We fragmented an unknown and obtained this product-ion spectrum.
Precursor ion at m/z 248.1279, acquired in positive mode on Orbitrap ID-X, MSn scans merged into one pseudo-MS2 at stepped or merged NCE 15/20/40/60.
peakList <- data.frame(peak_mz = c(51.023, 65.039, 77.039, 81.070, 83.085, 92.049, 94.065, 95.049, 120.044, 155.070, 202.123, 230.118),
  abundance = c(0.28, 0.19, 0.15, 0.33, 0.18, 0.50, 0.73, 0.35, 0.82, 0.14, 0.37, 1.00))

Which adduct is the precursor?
[M+H]+
Elemental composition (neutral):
C14H17NO3
Structure, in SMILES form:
O=C(O)C1CCCCC1C(=O)Nc1ccccc1
